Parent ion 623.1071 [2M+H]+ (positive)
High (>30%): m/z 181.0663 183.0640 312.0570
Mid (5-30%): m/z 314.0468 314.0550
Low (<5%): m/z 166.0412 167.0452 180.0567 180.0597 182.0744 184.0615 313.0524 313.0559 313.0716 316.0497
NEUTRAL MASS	311.0495
FORMULA	C13H14ClN3O2S
FRAGMENTS	312.0570 C13H15ClN3O2S+
SMILES	O=S(=O)(c1c[nH]cn1)N1CCCCc2cc(Cl)ccc21
INSTRUMENT	Bruker timsTOF Pro 2
COLLISION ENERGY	stepped 20/40/60 eV
CCS	285.5
